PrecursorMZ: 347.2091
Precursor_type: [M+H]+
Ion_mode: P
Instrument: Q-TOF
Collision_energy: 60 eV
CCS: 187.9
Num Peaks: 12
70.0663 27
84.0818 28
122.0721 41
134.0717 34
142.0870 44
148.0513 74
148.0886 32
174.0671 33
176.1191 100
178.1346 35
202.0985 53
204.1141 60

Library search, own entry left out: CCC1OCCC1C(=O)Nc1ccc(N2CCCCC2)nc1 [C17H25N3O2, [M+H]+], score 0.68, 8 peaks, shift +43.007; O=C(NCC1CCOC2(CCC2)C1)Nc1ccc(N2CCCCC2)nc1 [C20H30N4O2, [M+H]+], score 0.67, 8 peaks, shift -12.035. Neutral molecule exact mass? 346.2005. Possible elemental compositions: C13H29F3N4OS (+1.2 ppm), C17H31ClN2O3 (-1.4 ppm), C11H26N10OS (+1.9 ppm), C18H26N4O3 (+3.8 ppm), C15H27F5N2O (-7.3 ppm); 28 CHNOPSFCl formulas within 10 ppm. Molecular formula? C18H26N4O3. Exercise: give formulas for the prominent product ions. 204.1141 C11H14N3O+; 176.1191 C10H14N3+; 148.0513 C7H6N3O+. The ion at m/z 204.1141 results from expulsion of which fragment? C7H13NO2. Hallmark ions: 84.0818 = tetrahydropyridinium (piperidine type). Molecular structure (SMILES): COC(=O)N1CCCC(C(=O)Nc2ccc(N3CCCCC3)nc2)C1. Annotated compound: methyl 3-{[6-(piperidin-1-yl)pyridin-3-yl]carbamoyl}piperidine-1-carboxylate.
